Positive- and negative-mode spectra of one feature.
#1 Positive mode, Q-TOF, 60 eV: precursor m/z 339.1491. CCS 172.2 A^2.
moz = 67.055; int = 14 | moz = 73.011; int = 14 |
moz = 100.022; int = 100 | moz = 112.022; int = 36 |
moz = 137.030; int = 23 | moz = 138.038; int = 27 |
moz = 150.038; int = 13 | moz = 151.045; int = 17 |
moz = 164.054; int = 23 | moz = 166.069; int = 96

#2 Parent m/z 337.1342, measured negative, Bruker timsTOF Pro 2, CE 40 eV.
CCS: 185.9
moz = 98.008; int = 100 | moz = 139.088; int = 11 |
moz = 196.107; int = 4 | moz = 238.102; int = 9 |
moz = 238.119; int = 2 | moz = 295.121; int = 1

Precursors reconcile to 338.1418 from 339.1491 as [M+H]+, 338.1415 from 337.1342 as [M-H]-.
Question: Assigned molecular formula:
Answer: C15H22N4O3S
Question: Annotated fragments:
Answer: from the [M-H]- precursor, 238.102 C11H16N3OS-; 139.088 C7H11N2O-; 98.008 C4H4NS-
Question: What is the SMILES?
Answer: CC(=O)NCC(=O)NCC(=O)NC1(c2nc(C)cs2)CCCC1
Question: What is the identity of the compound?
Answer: 2-acetamido-N-({[1-(4-methyl-1,3-thiazol-2-yl)cyclopentyl]carbamoyl}methyl)acetamide
